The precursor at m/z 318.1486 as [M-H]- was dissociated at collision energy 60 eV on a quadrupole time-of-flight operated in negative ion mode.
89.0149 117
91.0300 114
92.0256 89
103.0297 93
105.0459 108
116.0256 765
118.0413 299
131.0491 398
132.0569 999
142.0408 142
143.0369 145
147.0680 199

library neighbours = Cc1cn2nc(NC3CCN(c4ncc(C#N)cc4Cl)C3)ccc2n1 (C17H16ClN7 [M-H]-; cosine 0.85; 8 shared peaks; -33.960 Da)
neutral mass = 319.1545
candidate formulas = C14H18FN7O (+0.6 ppm), C13H22F5NO2 (-3.7 ppm), C17H17N7 (+4.2 ppm), C10H24ClF2N5O2 (-8.7 ppm); 31 CHNOPSFCl formulas within 10 ppm
formula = C17H17N7
fragments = 147.0680 C7H7N4-, 143.0369 C7H3N4-, 142.0408 C8H4N3-, 132.0569 C7H6N3-, 131.0491 C7H5N3-, 118.0413 C6H4N3-, 116.0256 C6H2N3-, 89.0149 C5HN2-
rdbe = 13
groups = nitrile, pyridine, pyrrolidine, imidazole
smiles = Cc1cn2nc(NC3CCN(c4ccc(C#N)cn4)C3)ccc2n1
